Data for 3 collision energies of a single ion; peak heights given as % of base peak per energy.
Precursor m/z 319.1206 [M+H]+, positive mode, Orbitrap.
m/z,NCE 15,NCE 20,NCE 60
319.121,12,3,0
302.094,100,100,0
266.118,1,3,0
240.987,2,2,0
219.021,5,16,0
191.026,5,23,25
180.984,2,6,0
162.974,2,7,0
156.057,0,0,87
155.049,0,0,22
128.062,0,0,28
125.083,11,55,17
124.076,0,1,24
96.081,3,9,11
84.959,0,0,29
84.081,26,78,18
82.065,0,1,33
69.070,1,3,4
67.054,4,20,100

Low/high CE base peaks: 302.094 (C17H17ClNO2+) / 67.054 (C5H7+).
Fragments: 302.094 C17H17ClNO2+; 219.021 C12H8ClO2+; 191.026 C11H8ClO+; 155.049 C11H7O+; 128.062 C10H8+; 125.083 C7H11NO+; 124.076 C7H10NO+; 96.081 C6H10N+
Formula: C17H19ClN2O2
Smiles: NC(CNC(=O)COc1ccc(Cl)c2ccccc12)C1CC1
